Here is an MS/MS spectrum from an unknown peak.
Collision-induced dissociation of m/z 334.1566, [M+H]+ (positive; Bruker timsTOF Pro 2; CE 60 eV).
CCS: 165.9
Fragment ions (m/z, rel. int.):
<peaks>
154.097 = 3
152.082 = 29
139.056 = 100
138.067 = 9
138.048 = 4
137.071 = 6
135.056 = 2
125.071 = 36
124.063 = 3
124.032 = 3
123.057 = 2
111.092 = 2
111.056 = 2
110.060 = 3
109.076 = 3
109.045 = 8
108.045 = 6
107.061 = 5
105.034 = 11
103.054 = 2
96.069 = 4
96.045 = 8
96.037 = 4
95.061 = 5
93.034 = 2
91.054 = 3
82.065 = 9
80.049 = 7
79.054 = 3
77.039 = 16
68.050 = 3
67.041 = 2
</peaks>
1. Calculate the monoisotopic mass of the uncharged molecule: 333.1489
2. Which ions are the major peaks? 152.082 C7H10N3O+, 139.056 C8H8FO+, 125.071 C6H9N2O+
3. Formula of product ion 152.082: C7H10N3O+
4. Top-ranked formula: C17H20FN3O3
5. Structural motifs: amide; phenol; methoxy; benzene ring; pyrazole; aryl fluoride
6. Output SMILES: c12c(c(O)nn1C)CCN(C(=O)CCc1ccc(OC)c(F)c1)C2
7. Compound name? 3-(3-fluoro-4-methoxyphenyl)-1-{3-hydroxy-1-methyl-1H,4H,5H,6H,7H-pyrazolo[3,4-c]pyridin-6-yl}propan-1-one
